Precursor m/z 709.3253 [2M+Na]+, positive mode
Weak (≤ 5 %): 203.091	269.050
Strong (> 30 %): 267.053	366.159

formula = C14H25N5O3S
instrument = Bruker timsTOF Pro 2
collision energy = 60 eV
ccs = 249.0
